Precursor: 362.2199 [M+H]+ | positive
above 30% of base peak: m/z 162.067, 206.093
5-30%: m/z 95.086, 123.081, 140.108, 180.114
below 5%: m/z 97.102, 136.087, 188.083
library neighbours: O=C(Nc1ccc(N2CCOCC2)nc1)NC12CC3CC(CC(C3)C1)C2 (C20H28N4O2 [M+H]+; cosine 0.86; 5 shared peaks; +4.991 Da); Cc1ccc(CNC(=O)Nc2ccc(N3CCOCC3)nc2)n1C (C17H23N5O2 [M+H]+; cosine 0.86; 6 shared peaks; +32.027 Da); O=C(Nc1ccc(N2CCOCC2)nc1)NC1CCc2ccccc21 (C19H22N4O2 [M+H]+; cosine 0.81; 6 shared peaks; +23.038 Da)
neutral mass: 361.2114
formula: C18H27N5O3
smiles: NC(=O)C1CCCCCC1NC(=O)Nc1ccc(N2CCOCC2)nc1
name: 2-({[6-(morpholin-4-yl)pyridin-3-yl]carbamoyl}amino)cycloheptane-1-carboxamide
instrument: Bruker timsTOF Pro 2
collision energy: 40 eV
ccs: 196.2
